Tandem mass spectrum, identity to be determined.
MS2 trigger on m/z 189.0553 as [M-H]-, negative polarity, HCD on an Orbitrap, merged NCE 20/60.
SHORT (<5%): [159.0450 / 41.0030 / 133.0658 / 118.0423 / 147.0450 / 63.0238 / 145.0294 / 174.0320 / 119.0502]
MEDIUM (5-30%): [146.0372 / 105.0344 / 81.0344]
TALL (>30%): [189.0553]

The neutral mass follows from [M-H]- as 189.0553 + 1.0073 = 190.0626 Da.
Neutral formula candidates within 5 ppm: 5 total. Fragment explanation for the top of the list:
C11H10O3 -2.2 ppm, 100%
C6H11ClN4O +2.3 ppm, 25%
C5H11N4O2P +3.2 ppm, 79%
m/z 133.0658 unexplained by C5H11N4O2P; explained by C11H10O3 as C9H9O-.
The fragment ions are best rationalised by C11H10O3 (delta -2.2 ppm, RDBE 7).
What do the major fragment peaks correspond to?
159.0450 C10H7O2-, loss of formaldehyde (CH2O)
146.0372 C9H6O2-, loss of C2H3O
133.0658 C9H9O-, loss of C2O2
Is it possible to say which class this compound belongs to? Phenylpropanoids and polyketides > Isocoumarins and derivatives
Candidate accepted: o1c(C)cc2c(C)cc(O)cc2c1=O, C11H10O3.
